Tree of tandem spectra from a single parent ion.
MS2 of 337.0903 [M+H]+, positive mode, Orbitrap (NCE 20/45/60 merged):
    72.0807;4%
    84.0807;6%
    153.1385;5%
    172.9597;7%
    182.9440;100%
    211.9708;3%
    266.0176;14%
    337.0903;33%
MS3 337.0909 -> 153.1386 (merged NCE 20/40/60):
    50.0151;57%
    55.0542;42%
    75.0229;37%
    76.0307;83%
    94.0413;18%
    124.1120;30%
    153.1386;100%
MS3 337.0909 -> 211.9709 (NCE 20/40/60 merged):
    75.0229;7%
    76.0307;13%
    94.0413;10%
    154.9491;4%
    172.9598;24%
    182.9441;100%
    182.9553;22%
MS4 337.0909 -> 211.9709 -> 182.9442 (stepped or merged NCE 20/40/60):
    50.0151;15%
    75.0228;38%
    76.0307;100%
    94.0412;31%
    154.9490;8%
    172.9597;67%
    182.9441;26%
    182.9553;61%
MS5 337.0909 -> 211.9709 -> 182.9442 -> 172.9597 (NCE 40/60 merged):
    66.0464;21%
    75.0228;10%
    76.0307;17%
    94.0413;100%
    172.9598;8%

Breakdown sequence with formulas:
C16H22BrN2O+ -(C7H5BrO)-> C9H17N2+
C16H22BrN2O+ -(C8H15N)-> C8H7BrNO+ -(CH3N)-> C7H4BrO+
formula: C16H21BrN2O
smiles: O=C(c1cccc(Br)c1)N1CCC(N2CCCC2)CC1
